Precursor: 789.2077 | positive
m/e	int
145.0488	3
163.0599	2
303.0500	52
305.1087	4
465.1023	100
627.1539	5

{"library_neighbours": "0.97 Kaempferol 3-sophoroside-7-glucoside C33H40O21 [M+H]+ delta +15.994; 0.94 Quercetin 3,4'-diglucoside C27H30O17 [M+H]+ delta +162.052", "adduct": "[M+H]+", "formula": "C33H40O22", "fragments": "627.1539 C27H31O17+, 465.1023 C21H21O12+, 303.0500 C15H11O7+", "neutral_losses": "C6H10O5 (an anhydrohexose) to 627.1539", "class": "Flavonoids", "np_class": "Shikimates and Phenylpropanoids > Flavonoids > Flavonols", "name": "Quercetin 3-O-beta-D-glucose-7-O-beta-D-gentiobioside", "smiles": "O=c1c(OC2OC(CO)C(O)C(O)C2O)c(-c2ccc(O)c(O)c2)oc2cc(OC3OC(COC4OC(CO)C(O)C(O)C4O)C(O)C(O)C3O)cc(O)c12", "reported_from": "Gleditsia triacanthos", "instrument": "Orbitrap ID-X", "collision_energy": "15% (normalized)"}
